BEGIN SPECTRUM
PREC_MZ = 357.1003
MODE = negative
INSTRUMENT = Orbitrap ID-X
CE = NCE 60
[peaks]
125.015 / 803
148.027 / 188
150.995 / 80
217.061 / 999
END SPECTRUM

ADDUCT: [M-H]-
PRECURSOR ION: C19H18ClN2O3-
FORMULA: C19H19ClN2O3
RDBE: 11
GROUPS: amide, lactam, methoxy, benzene ring, aryl chloride
SMILES: COc1ccc(NC(=O)Cc2ccc(Cl)cc2)cc1N1CCCC1=O
